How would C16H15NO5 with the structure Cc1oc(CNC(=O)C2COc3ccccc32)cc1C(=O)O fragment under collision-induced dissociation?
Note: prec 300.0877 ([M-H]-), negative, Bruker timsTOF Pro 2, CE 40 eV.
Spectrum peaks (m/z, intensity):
| m/z | rel. int. | ion |
|---|---|---|
| 110.0602 | 100 | C6H8NO- |
| 81.0213 | 13 |  |
| 119.0495 | 11 | C8H7O- |
| 133.0280 | 7 | C8H5O2- |
Ion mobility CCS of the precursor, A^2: 192.2
